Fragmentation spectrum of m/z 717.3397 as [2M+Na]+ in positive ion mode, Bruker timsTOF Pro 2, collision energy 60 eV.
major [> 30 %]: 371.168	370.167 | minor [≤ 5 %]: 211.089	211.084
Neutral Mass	347.1746
Formula	C20H21N5O
Precursor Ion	C40H42N10NaO2+
Smiles	c1ccc(NC(=O)c2cn(Cc3ccccc3)nn2)c(N2CCCC2)c1
